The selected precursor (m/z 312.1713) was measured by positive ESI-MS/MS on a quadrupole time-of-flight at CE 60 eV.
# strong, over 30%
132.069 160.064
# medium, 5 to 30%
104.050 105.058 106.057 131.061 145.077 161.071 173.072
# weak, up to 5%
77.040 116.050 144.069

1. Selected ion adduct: [M+H]+
2. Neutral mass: 311.1634
3. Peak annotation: 173.072 C10H9N2O+; 161.071 C9H9N2O+; 160.064 C9H8N2O+; 145.077 C9H9N2+; 132.069 C8H8N2+; 131.061 C8H7N2+; 105.058 C7H7N+; 104.050 C7H6N+
4. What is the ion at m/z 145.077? C9H9N2+
5. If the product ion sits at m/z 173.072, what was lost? C8H13NO
6. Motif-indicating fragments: 77.040 = phenyl
7. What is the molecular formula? C18H21N3O2
8. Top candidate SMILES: c1(-n2ccnc2)cccc(OCC(=O)NC(C2CC2)C2CC2)c1
